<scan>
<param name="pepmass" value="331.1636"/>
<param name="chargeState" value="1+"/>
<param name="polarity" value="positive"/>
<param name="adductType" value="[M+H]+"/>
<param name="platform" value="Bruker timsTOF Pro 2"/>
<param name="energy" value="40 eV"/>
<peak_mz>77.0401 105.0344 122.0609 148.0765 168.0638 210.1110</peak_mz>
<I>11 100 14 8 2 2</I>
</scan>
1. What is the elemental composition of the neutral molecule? C16H21F3N2O2
2. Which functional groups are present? amide; benzene ring; trifluoromethyl
3. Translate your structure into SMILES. CCCN(CC(F)(F)F)C(=O)CC(C)NC(=O)c1ccccc1
4. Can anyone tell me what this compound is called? 3-(phenylformamido)-N-propyl-N-(2,2,2-trifluoroethyl)butanamide
